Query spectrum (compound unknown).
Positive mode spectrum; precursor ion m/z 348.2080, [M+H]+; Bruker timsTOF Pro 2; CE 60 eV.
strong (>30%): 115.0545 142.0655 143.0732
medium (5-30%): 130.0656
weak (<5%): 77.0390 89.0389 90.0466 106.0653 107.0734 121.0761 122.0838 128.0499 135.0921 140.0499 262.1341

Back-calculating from [M+H]+, 348.2080 - 1.0073 yields a neutral mass of 347.2007 Da.
Even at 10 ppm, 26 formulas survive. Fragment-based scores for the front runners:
C19H26FN3O2 -0.5 ppm, 100%
C22H25N3O +2.8 ppm, 100%
C15H22FN9 +7.2 ppm, 100%
The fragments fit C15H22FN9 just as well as C22H25N3O, but the true formula is C22H25N3O (+2.8 ppm, RDBE 12).
Reading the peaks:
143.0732 C10H9N+, loss of C12H17N2O
142.0655 C10H8N+, loss of C12H18N2O
140.0499 C10H6N+, loss of C12H20N2O
130.0656 C9H8N+, loss of C13H18N2O
121.0761 C7H9N2+, loss of C15H17NO
Candidate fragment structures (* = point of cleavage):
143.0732 *Cc1cnc2ccccc2c1
142.0655 *Cc1cnc2ccccc2c1
140.0499 *Cc1cnc2ccccc2c1
130.0656 *c1cnc2ccccc2c1
Annotated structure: 2,2-dimethyl-N-(2-methyl-5-{[(quinolin-3-yl)methyl]amino}phenyl)propanamide (C22H25N3O), Cc1ccc(NCc2cnc3ccccc3c2)cc1NC(=O)C(C)(C)C
